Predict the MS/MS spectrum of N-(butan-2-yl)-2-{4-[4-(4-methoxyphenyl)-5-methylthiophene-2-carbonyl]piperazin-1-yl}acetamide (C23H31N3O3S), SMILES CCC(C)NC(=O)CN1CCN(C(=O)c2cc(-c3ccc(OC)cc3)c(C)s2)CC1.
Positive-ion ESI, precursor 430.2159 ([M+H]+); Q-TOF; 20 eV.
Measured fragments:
+++ (30-100%): 231.0482 [C13H11O2S+] 430.2174 [C23H32N3O3S+]
++ (5-30%): 99.0922 [C5H11N2+] 226.1560 [C11H20N3O2+] 329.1332 [C18H21N2O2S+]
+ (0-5%): 198.1611 [C10H20N3O+]
CCS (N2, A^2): 225.5
